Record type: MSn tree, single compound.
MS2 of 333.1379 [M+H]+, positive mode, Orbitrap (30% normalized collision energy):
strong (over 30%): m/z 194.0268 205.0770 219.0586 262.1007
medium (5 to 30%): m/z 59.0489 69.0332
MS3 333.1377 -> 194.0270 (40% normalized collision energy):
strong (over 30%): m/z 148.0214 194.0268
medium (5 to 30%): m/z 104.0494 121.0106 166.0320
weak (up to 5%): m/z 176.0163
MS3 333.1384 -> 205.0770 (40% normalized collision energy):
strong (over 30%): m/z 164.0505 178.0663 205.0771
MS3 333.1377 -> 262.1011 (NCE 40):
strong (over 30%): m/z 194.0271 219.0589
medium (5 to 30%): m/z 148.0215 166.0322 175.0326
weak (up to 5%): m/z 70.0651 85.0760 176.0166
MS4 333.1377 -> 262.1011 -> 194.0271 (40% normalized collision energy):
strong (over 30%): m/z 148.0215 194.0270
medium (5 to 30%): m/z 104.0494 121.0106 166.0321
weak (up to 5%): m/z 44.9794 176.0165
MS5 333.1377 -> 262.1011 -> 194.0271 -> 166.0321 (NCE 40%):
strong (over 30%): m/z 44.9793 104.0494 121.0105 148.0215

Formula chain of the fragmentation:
C16H21N4O2S+ -(C3H5NO)-> C13H16N3OS+
{"formula": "C16H20N4O2S", "smiles": "CCNC(=O)N1CCN(C(=O)c2nsc3ccc(C)cc23)CC1"}
